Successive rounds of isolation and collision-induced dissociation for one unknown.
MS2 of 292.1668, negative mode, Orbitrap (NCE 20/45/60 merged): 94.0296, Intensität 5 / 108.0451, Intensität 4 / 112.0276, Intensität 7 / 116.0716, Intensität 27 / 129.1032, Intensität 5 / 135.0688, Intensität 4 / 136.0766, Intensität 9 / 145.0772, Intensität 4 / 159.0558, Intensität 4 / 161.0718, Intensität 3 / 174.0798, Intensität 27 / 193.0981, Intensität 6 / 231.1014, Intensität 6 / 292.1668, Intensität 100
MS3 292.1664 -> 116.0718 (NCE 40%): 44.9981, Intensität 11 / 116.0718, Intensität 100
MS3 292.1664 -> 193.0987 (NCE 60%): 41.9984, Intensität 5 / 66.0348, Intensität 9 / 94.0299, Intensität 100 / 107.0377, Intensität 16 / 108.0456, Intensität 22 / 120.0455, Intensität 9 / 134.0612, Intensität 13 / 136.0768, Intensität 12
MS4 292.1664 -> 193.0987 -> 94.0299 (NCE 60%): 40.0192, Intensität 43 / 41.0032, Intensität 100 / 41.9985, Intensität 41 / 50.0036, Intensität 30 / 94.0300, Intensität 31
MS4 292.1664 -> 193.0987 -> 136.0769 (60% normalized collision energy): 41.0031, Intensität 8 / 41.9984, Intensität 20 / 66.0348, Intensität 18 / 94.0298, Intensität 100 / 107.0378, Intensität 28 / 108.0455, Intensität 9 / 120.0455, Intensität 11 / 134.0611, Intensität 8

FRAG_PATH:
C15H22N3O3- -(C5H9NO)-> C10H13N2O2- -(C5H9NO)-> C5H4NO-
C15H22N3O3- -(C5H9NO)-> C10H13N2O2- -(C2H3NO)-> C8H10NO-
{"adduct": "[M-H]-", "formula": "C15H23N3O3", "smiles": "CNC(=O)C(NC(=O)c1ccc(C(C)C)[nH]c1=O)C(C)C", "name": "(2S)-N,3-dimethyl-2-{[2-oxo-6-(propan-2-yl)-1,2-dihydropyridin-3-yl]formamido}butanamide"}
